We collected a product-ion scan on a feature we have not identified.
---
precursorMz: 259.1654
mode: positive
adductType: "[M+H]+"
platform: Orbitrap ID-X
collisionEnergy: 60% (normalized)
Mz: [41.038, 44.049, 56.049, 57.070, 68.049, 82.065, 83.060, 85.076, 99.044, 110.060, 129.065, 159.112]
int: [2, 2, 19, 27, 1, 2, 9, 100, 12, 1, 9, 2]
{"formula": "C12H22N2O4", "smiles": "O(C(=O)N1CCNC(CC(=O)OC)C1)C(C)(C)C"}
